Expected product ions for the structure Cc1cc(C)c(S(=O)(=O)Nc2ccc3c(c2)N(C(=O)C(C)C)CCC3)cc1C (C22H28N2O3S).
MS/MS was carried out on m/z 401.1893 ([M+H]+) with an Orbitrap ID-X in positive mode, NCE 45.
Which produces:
331.147=23 = C18H23N2O2S+
218.141=7 = C13H18N2O+
217.134=38 = C13H17N2O+
148.099=90 = C9H12N2+
147.091=100 = C9H11N2+
120.080=28 = C8H10N+
71.049=3 = C4H7O+
43.054=2 = C3H7+
